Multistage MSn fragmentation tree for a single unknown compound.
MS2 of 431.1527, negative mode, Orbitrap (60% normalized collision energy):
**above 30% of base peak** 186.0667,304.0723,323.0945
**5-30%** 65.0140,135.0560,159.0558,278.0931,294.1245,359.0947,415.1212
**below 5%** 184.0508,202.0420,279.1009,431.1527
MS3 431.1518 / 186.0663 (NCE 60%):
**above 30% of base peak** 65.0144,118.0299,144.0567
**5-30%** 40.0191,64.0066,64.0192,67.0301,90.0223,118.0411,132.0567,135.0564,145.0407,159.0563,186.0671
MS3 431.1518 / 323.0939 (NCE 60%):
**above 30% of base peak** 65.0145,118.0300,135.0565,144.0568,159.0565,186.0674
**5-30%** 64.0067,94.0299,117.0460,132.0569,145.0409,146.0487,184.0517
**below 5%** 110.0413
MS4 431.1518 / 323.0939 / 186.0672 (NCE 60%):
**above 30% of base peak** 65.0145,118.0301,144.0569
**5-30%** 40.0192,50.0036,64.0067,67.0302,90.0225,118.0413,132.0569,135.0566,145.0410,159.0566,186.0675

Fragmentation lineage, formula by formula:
C24H20FN4O3-, minus C14H12FNO2 gives C10H8N3O-
C24H20FN4O3-, minus C4H9FO2 gives C20H11N4O-, minus C10H3N gives C10H8N3O-
adduct: [M-H]-
formula: C24H21FN4O3
smiles: COc1ccc(C2C3=C(CCCC3=O)Nc3c(C(=O)Nc4ccc(F)cc4)cnn32)cc1
name: N-(4-FLUOROPHENYL)-9-(4-METHOXYPHENYL)-8-OXO-4H,5H,6H,7H,8H,9H-PYRAZOLO[3,2-B]QUINAZOLINE-3-CARBOXAMIDE
